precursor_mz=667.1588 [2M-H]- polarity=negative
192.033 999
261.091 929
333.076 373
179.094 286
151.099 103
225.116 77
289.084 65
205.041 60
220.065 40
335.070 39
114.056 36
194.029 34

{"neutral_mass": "334.0833", "formula": "C15H15ClN4O3", "fragments": "333.076 C15H14ClN4O3-, 261.091 C13H14ClN4-, 192.033 C9H7ClN3-", "smiles": "Cc1nc(C(=O)N(CC(=O)O)C2CC2)nn1-c1ccc(Cl)cc1", "instrument": "Bruker timsTOF Pro 2", "collision_energy": "60 eV", "ccs": "242.1"}
